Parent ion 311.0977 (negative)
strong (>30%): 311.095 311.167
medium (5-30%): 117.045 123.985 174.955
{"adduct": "[M-H]-", "neutral_mass": "312.1045", "formula": "C16H16N4OS", "smiles": "O=C(Nc1cccs1)N(Cc1cnc2ccccn12)C1CC1", "instrument": "Orbitrap ID-X", "collision_energy": "NCE 20%"}
